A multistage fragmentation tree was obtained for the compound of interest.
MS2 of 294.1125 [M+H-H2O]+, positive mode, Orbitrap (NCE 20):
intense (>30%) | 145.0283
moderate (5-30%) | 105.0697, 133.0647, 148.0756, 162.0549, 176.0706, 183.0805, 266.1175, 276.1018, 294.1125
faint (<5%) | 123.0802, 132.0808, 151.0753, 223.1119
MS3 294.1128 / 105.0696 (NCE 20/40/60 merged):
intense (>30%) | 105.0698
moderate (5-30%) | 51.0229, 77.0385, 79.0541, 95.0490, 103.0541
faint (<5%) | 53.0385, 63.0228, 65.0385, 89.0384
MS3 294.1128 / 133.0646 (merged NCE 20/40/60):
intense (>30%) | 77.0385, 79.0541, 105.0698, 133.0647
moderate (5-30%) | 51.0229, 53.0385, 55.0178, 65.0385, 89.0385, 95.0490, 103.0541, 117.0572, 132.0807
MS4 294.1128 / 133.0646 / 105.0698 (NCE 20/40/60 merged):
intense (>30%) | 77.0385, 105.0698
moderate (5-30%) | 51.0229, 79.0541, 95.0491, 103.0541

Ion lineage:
C18H16NO3+, minus C10H7NO3 gives C8H9+
C18H16NO3+, minus C9H7NO2 gives C9H9O+, minus CO gives C8H9+
{"formula": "C18H17NO4", "smiles": "O=C(NCC(O)(c1ccco1)C1CC1)c1cc2ccccc2o1"}
